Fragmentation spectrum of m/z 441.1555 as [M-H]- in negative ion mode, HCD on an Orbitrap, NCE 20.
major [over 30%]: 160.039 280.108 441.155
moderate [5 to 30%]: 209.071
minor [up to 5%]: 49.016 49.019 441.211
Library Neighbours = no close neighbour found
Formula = C25H22N4O4
Fragments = 280.108 C16H14N3O2-
Smiles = COc1ccc(-n2c(C)nc3ccc(NC(=O)CNC(=O)c4ccccc4)cc3c2=O)cc1
